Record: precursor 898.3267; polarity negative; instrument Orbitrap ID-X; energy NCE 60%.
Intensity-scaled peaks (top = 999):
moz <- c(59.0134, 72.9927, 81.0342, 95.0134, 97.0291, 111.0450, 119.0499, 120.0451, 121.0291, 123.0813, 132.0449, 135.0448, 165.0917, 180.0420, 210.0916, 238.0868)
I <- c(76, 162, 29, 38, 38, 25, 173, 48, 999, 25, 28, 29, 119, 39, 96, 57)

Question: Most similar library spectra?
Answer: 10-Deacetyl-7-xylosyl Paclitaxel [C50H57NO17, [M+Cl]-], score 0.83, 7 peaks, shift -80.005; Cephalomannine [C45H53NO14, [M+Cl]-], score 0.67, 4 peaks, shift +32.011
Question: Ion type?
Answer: [M+HCOO]-
Question: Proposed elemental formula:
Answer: C47H51NO14
Question: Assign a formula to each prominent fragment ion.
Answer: 165.0917 C10H13O2-, 121.0291 C7H5O2-, 119.0499 C8H7O-
Question: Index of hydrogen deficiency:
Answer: 23
